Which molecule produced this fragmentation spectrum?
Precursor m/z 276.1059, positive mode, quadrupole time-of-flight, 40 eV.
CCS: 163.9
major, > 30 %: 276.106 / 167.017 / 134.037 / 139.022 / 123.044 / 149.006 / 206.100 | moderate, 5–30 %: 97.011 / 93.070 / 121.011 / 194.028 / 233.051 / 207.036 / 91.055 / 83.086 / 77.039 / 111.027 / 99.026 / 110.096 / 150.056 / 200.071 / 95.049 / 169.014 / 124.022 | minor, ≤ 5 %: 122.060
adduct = [M+H]+
neutral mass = 275.0980
precursor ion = C15H18NO2S+
fragments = 233.051 C12H11NO2S+; 207.036 C10H9NO2S+; 206.100 C12H16NS+; 194.028 C9H8NO2S+; 121.011 C7H5S+
diagnostic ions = 77.039 = phenyl
formula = C15H17NO2S
rdbe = 8
groups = phenol; benzene ring; thiazole
smiles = Oc1ccc(-c2csc(C3CCCCC3)n2)c(O)c1
